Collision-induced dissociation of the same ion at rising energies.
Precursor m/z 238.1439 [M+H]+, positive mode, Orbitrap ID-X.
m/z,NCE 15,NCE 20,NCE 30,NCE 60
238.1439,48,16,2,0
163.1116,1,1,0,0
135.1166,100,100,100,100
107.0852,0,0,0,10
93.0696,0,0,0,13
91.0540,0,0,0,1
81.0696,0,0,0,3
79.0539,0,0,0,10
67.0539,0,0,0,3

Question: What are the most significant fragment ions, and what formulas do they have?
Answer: 135.1166 C10H15+, 93.0696 C7H9+
Question: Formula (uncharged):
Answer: C13H19NO3
Question: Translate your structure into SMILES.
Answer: O=C(O)CNC(=O)C12CC3CC(CC(C3)C1)C2
